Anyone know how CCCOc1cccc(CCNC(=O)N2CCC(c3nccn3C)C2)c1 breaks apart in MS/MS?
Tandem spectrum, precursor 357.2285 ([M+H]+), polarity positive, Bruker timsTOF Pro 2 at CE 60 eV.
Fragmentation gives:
95.0610;45.0,
107.0608;31.7,
120.0686;56.8,
121.0744;37.9,
123.0921;76.6,
133.0764;89.6,
135.0920;100.0,
178.0977;33.6
